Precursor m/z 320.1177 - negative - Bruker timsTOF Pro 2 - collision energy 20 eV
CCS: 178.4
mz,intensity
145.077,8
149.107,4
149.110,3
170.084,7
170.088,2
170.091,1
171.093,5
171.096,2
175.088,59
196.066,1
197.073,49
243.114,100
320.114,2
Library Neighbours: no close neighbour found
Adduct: [M-H]-
Candidate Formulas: C7H22ClFN7O2P (+1.4 ppm), C16H20ClN3O2 (+1.8 ppm), C22H15N3 (-5.0 ppm), C9H14F3N9O (-7.4 ppm), C14H19ClF3N3 (+9.4 ppm); 44 CHNOPSFCl formulas within 10 ppm
Formula: C16H20ClN3O2
Fragments: 243.114 C14H15N2O2-, 175.088 C10H11N2O-, 171.093 C11H11N2-, 170.084 C11H10N2-, 145.077 C9H9N2-
Smiles: CCNc1cc(C)ccc1NC(=O)CCc1c(C)noc1Cl
